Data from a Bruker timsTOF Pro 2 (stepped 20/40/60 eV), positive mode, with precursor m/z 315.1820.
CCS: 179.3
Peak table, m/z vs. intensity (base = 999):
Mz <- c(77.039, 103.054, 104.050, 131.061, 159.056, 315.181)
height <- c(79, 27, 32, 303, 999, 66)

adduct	[M+H]+
formula	C17H22N4O2
smiles	Cc1c(C(=O)NC2CCN(C(=O)C(C)C)C2)ccc2[nH]ncc12
